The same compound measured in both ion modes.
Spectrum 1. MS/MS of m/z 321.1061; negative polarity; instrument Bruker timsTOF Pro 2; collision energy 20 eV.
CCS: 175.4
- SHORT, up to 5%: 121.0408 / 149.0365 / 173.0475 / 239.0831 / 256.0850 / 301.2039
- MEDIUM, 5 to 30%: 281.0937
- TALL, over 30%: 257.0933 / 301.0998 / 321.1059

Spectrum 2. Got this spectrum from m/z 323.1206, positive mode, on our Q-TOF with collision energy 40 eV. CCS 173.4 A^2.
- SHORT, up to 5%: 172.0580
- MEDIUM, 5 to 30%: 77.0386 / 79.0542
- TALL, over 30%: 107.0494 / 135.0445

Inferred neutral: 322.1134 from 321.1061 as [M-H]-; 322.1133 from 323.1206 as [M+H]+
Which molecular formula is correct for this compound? C16H16F2N2O3
Which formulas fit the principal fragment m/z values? from the [M+H]+ precursor, 135.0445 C8H7O2+, 107.0494 C7H7O+, 79.0542 C6H7+, 77.0386 C6H5+
Structure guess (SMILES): Cc1ccc(C(=O)NCc2cccc(OCC(F)F)n2)cc1O
Molecule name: N-{[6-(2,2-difluoroethoxy)pyridin-2-yl]methyl}-3-hydroxy-4-methylbenzamide
